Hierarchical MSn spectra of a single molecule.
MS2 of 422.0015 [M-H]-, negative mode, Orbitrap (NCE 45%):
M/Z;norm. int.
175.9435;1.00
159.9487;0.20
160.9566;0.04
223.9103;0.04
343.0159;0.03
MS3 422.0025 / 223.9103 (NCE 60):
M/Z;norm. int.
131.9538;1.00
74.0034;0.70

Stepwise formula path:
C19H14Cl2NO4S-, minus C13H12NO gives C6H2Cl2O3S-
What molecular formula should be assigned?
C19H15Cl2NO4S
Which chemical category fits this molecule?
Benzene and substituted derivatives / Biphenyls and derivatives
Structure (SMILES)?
COc1ccc(-c2ccccc2)cc1NS(=O)(=O)c1cc(Cl)cc(Cl)c1O
